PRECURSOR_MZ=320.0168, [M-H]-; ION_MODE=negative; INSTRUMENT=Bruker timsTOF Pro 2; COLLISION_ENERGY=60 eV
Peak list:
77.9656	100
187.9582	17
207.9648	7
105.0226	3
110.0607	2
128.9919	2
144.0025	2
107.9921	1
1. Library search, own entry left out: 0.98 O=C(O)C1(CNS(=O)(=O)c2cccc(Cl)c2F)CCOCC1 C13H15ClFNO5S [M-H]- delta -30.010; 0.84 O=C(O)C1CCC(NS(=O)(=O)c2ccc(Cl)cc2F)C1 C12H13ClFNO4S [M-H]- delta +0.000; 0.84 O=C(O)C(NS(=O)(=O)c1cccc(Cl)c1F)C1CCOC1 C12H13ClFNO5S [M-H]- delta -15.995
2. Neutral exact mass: 321.0238
3. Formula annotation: C12H13ClFNO4S
4. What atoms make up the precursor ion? C12H12ClFNO4S-
5. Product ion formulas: 207.9648 C6H4ClFNO2S-; 187.9582 C6H3ClNO2S-; 77.9656 NO2S-
6. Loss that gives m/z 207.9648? C6H8O2
7. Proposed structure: N(C1CCC(C(=O)O)C1)S(=O)(=O)c1cccc(Cl)c1F
8. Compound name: rac-(1R,3S)-3-(3-chloro-2-fluorobenzenesulfonamido)cyclopentane-1-carboxylic acid
